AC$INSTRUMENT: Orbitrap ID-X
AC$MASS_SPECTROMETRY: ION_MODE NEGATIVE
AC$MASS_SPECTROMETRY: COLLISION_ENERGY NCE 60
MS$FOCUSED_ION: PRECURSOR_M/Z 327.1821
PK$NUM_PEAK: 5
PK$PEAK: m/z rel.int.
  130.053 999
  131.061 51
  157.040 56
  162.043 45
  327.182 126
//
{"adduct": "[M-H]-", "neutral_mass": "328.1899", "candidate_formulas": "C18H32OS2 (-0.2 ppm), C18H24N4O2 (-1.7 ppm), C11H21FN10O (+3.0 ppm), C13H27F3N4S (-4.5 ppm), C12H30Cl2N6 (-4.6 ppm); 16 CHNOPSFCl formulas within 5 ppm", "formula": "C18H24N4O2", "precursor_ion": "C18H23N4O2-", "fragments": "157.040 C9H5N2O-; 131.061 C8H7N2-; 130.053 C8H6N2-", "smiles": "CCN1CCC2OCCN(C(=O)Cc3ccc4cn[nH]c4c3)C2C1"}
